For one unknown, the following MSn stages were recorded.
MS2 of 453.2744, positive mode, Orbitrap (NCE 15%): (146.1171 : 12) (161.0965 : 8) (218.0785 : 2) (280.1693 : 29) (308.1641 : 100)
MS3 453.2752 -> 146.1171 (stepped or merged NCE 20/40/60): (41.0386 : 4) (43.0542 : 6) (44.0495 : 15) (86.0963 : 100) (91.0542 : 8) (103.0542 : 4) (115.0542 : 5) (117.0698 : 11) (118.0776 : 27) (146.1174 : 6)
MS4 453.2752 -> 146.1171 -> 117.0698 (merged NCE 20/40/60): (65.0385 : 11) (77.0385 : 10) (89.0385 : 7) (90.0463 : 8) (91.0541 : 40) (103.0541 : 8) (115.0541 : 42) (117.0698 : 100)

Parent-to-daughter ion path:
C27H37N2O4+ -(C20H21NO2)-> C7H16NO2+
Adduct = [M+H]+
Formula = C27H36N2O4
Smiles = COC(=O)C(CC(C)C)NC(=O)C(Cc1ccccc1)NC(=O)c1ccc(C(C)(C)C)cc1
